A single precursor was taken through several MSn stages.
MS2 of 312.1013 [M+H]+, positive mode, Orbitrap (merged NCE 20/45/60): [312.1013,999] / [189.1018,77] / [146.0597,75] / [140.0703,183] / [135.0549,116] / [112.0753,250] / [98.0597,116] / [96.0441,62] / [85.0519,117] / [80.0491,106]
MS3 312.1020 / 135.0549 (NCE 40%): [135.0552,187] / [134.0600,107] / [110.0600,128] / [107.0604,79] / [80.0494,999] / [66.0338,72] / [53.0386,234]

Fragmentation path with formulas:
C13H18N3O4S+, minus C6H11NO3S gives C7H7N2O+
Formula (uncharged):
C13H17N3O4S
Putative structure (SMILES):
CNS(=O)(=O)c1ccc(C(=O)N2CCOCC23CC3)cn1
